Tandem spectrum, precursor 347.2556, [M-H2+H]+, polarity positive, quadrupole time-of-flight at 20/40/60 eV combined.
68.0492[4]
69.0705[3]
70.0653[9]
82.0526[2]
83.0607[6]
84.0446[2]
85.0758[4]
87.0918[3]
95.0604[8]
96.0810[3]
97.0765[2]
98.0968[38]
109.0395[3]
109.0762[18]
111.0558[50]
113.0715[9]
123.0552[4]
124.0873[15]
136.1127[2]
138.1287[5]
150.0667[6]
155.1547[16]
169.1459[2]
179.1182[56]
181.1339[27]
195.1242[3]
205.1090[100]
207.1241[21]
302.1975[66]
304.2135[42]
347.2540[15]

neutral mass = 348.2638
formula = C18H32N6O
groups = tertiary amine; urea; pyrrolidine; pyrazole
smiles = CN(C)C(CNC(=O)NC1CCN(C2CCCC2)C1)c1cnn(C)c1
